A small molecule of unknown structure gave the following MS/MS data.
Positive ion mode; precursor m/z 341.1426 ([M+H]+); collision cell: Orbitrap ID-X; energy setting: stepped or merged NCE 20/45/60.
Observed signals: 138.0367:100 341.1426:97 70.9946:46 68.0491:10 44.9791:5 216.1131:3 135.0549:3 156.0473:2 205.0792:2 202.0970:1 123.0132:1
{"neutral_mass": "340.1358", "precursor_ion": "C18H21N4OS+", "formula": "C18H20N4OS", "groups": "tertiary amine; aniline nitrogen; benzene ring; piperazine; thiazole", "smiles": "c1ccc2oc(N3CCN(Cc4csc(C5CC5)n4)CC3)nc2c1"}
